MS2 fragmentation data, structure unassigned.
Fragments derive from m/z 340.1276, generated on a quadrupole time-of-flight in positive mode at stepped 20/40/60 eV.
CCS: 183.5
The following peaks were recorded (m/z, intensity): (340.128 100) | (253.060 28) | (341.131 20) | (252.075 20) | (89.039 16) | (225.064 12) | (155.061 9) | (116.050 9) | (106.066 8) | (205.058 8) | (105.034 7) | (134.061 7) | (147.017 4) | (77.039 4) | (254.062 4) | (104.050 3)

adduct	[M+H]+
formula	C16H16F3N3O2
smiles	CC1(NC(=O)c2ccc(Cn3ccc(C(F)(F)F)n3)cc2)COC1
